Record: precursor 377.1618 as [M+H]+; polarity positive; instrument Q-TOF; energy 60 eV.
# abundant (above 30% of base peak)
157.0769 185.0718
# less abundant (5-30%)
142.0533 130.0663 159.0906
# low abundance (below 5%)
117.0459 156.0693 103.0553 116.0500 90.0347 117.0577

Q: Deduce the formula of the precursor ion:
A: C21H21N4O3+
Q: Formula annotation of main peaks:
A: 185.0718 C11H9N2O+, 157.0769 C10H9N2+, 142.0533 C9H6N2+
Q: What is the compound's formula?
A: C21H20N4O3
Q: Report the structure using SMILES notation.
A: Cc1nc2ccc(C(=O)Nc3ccc(CN4CCOC4=O)cc3)cc2nc1C
